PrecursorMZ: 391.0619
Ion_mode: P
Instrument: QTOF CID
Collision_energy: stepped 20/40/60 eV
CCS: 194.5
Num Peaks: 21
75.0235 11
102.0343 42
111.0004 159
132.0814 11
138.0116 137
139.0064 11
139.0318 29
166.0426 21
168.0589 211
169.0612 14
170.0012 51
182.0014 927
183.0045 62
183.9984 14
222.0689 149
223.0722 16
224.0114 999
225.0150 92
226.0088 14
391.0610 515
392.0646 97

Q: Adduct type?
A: [M+H]+
Q: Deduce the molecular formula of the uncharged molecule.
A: C19H16Cl2N2O3
Q: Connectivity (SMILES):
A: O=C(CCn1c(=O)oc2cc(Cl)ccc21)N1CCc2cc(Cl)ccc2C1
